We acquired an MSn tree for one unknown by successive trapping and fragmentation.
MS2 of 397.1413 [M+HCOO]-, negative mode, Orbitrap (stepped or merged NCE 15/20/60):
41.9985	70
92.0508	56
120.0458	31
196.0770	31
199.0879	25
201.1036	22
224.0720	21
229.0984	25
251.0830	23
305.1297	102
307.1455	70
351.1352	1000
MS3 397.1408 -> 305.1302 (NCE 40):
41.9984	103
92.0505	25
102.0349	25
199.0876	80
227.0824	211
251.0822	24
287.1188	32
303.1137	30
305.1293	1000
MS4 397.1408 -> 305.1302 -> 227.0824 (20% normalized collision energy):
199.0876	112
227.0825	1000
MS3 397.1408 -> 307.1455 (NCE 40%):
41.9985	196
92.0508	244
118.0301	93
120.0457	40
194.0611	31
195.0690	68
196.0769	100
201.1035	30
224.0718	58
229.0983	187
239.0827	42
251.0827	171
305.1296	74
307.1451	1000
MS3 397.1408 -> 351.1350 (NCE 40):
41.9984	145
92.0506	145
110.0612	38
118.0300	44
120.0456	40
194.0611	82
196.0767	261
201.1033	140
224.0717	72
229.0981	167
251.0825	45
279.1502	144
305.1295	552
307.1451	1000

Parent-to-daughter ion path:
C21H21N2O6- -(C2H4O4)-> C19H17N2O2-
C21H21N2O6- -(C2H2O4)-> C19H19N2O2-
C21H21N2O6- -(CH2O2)-> C20H19N2O4-
1. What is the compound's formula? C20H20N2O4
2. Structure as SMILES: O=C(O)c1cccc(C(=O)Nc2cccc(C(=O)N3CCCCC3)c2)c1
